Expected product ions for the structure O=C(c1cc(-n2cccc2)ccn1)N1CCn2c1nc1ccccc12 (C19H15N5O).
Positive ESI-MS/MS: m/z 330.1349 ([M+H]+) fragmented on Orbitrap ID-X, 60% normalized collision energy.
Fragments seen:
ions:
- moz: 161.0710
  abundance: 999
- moz: 143.0604
  abundance: 235
  ann: "C9H7N2+"
- moz: 142.0526
  abundance: 65
  ann: "C9H6N2+"
- moz: 134.0600
  abundance: 151
- moz: 116.0494
  abundance: 143
  ann: "C8H6N+"
- moz: 65.0383
  abundance: 37
